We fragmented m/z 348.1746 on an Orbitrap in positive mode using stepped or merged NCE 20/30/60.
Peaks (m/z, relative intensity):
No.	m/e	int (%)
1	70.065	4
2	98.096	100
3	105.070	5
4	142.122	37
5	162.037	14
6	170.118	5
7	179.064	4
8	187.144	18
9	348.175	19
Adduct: [M+H]+
Neutral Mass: 347.1667
Formula: C18H25N3O2S
Smiles: O=C(CN1CCCCC1CCO)NCCc1nc2ccccc2s1
